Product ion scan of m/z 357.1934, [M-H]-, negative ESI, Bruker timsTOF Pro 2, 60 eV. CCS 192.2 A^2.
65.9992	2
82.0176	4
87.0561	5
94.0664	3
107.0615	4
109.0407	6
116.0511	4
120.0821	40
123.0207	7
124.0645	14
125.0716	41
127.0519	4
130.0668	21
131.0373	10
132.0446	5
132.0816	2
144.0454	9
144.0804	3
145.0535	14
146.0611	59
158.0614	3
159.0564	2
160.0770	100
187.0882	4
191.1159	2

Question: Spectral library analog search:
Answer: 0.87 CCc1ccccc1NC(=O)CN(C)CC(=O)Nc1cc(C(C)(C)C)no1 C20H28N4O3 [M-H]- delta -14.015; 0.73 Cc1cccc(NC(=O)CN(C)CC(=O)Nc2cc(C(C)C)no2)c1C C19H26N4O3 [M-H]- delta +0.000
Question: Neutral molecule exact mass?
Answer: 358.2005
Question: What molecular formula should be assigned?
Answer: C19H26N4O3
Question: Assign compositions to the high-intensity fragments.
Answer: 160.0770 C10H10NO-; 146.0611 C9H8NO-; 130.0668 C9H8N-; 125.0716 C6H9N2O-; 120.0821 C8H10N-
Question: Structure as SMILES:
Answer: CCc1ccccc1NC(=O)CN(C)CC(=O)Nc1cc(C(C)C)no1
